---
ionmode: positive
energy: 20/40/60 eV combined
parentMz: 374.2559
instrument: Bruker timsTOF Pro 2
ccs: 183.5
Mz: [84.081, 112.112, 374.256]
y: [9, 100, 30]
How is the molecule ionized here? [M+H]+. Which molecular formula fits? C20H31N5O2. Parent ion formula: C20H32N5O2+. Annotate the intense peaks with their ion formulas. 112.112 C7H14N+, 84.081 C5H10N+. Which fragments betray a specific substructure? 84.081 = tetrahydropyridinium (piperidine type). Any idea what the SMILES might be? CCN1CCCCC1C(=O)N1CCOC(c2ccnc(N3CCCC3)n2)C1. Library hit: 4-(1-ethylpiperidine-2-carbonyl)-2-[2-(pyrrolidin-1-yl)pyrimidin-4-yl]morpholine.
